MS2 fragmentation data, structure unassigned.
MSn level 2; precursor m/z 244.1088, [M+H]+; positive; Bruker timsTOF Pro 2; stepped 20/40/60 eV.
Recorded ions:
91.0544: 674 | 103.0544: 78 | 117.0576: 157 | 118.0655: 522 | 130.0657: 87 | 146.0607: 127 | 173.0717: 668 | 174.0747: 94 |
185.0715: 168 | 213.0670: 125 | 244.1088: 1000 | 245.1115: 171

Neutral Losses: CH5N (methylamine) to 213.0670
Formula: C13H13N3O2
Groups: amide, benzene ring, pyrimidine
Smiles: CNC(=O)Cn1cncc(-c2ccccc2)c1=O
